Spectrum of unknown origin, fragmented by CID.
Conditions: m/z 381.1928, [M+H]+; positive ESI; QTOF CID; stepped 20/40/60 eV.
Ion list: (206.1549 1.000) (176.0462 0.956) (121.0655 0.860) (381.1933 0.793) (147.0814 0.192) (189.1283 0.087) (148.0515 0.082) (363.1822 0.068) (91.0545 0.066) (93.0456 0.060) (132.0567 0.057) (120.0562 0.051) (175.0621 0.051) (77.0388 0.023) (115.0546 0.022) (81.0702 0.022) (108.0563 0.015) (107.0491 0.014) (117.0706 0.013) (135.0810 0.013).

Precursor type [M+H]+; M(neutral) = 381.1928 - 1.0073 = 380.1855 Da.
With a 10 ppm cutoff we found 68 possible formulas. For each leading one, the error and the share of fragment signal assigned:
C14H24N10OS 0.0 ppm, 100%
C18H25FN4O4 -1.2 ppm, 100%
C21H24N4O3 +1.8 ppm, 100%
C19H29N2O4P -2.6 ppm, 100%
C20H29ClN2O3 -3.0 ppm, 100%
Rather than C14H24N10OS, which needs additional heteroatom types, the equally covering C21H24N4O3 is selected (+1.8 ppm, RDBE 12).
Interpreting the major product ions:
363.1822 C21H23N4O2+, loss of water (H2O)
206.1549 C13H20NO+, loss of C8H5N3O2
189.1283 C13H17O+, loss of C8H8N4O2
176.0462 C8H6N3O2+, loss of C13H19NO
148.0515 C7H6N3O+, loss of C14H19NO2
147.0814 C10H11O+, loss of C11H14N4O2
132.0567 C7H6N3+, loss of C14H19NO3
121.0655 C8H9O+, loss of C13H16N4O2
91.0545 C7H7+, loss of C14H18N4O3; benzyl/tropylium
Annotation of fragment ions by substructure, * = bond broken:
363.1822 *c1c(C(=O)N2CCCCCC2c2ccc(OC)cc2)cnc2c1cnn2C
206.1549 *N1CCCCCC1c1ccc(OC)cc1
189.1283 *CCCCCC(*)c1ccc(OC)cc1
176.0462 *C(=O)c1cnc2c(cnn2C)c1O
Assigned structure COc1ccc(C2CCCCCN2C(=O)c2cnc3c(cnn3C)c2O)cc1; molecular formula C21H24N4O3.
